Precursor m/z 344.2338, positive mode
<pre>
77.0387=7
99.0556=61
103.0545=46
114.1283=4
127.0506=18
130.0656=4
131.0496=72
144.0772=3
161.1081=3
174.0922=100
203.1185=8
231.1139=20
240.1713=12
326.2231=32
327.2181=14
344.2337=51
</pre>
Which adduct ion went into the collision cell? [M+H]+
Mass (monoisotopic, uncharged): 343.2260
Which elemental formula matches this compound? C20H29N3O2
Peak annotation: 174.0922 C11H12NO+; 131.0496 C9H7O+; 99.0556 C4H7N2O+
Identify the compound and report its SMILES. O=C1CC(c2ccccc2)N(CC(=O)NC2CCCCCC2)CCN1
Instrument: Bruker timsTOF Pro 2
Which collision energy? stepped 20/40/60 eV
CCS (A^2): 190.8
